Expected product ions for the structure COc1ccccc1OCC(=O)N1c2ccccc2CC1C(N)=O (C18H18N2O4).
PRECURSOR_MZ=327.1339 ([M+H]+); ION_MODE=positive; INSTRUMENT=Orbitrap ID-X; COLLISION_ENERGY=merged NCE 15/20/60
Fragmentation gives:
310.1077|0.173 282.1127|1.000 203.0816|0.096 137.0598|0.223 130.0651|0.634 125.0597|0.193 122.0360|0.779 118.0650|0.157
